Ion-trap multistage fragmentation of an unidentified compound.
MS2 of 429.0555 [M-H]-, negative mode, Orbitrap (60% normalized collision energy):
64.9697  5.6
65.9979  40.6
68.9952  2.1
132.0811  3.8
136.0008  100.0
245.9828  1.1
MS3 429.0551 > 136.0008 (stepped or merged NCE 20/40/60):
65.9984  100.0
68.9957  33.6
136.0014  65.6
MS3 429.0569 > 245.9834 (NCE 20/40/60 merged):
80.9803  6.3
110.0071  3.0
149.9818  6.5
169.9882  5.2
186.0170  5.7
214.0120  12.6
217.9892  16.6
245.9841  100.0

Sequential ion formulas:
C18H16F3N2O3S2- -(C14H15NO2S2)-> C4HF3NO-
Molecular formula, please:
C18H17F3N2O3S2
Structure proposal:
Cc1sc(-c2cc(C(F)(F)F)on2)cc1S(=O)(=O)NCC(C)c1ccccc1
